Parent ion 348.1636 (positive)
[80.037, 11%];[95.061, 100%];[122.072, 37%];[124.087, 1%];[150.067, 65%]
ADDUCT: [M+H]+
CANDIDATE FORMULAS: C17H19F2N5O (+1.6 ppm), C10H27FN5O3PS (+2.0 ppm), C15H25NO8 (-4.9 ppm); 50 CHNOPSFCl formulas within 10 ppm
FORMULA: C17H19F2N5O
PRECURSOR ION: C17H20F2N5O+
FRAGMENTS: 150.067 C7H8N3O+, 122.072 C6H8N3+, 95.061 C5H7N2+
SMILES: CN(C)c1cnc(C(=O)N2CCN(c3cccc(F)c3F)CC2)cn1
INSTRUMENT: Bruker timsTOF Pro 2
COLLISION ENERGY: 40 eV
CCS: 182.4
